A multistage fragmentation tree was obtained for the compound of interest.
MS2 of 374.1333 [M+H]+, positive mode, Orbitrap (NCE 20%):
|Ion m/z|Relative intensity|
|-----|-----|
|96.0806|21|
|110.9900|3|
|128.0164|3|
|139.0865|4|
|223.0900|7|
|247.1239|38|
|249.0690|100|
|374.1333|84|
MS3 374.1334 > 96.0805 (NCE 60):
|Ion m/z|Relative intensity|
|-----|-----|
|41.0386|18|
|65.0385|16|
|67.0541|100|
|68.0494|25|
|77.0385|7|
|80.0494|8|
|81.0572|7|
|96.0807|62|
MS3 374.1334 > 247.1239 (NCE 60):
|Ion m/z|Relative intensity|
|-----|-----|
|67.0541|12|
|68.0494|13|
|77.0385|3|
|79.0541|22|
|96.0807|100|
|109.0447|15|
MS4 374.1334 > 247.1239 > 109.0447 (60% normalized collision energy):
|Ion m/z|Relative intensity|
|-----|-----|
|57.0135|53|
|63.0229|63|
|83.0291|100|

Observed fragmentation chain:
C19H21FN3O2S+ -(C13H11FN2O2S)-> C6H10N+
C19H21FN3O2S+ -(C5H5NOS)-> C14H16FN2O+ -(C7H10N2O)-> C7H6F+
{"formula": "C19H20FN3O2S", "smiles": "c1(C(=O)NC2CC3CC2N(C(=O)NCc2cccc(F)c2)C3)cccs1", "name": "N-[(3-FLUOROPHENYL)METHYL]-6-(THIOPHENE-2-AMIDO)-2-AZABICYCLO[2.2.1]HEPTANE-2-CARBOXAMIDE"}
